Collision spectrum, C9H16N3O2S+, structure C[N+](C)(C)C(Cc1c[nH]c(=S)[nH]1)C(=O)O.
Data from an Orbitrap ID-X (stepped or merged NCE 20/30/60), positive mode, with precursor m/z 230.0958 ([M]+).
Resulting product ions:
tall [over 30%]: [60.081 [C3H10N+],127.032 [C5H7N2S+],186.106 [C8H16N3S+]]
medium [5 to 30%]: [67.041 [C4H5N+],68.049 [C4H6N+],69.057 [C4H7N+],100.021,230.096 [C9H16N3O2S+]]
short [up to 5%]: [41.038 [C3H5+],42.034 [C2H4N+],56.049 [C3H6N+],58.995,83.060,86.006,94.052,143.027 [C5H7N2OS+]]
